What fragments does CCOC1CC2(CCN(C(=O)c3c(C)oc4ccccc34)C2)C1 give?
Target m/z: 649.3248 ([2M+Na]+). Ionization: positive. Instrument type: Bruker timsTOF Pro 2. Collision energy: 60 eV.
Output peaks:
mz_values = [159.041,178.007,276.138,336.156]
intensity_values = [0.097,0.048,0.153,1.000]
assignment = ["C8H8NaO2+","","","C19H23NNaO3+"]
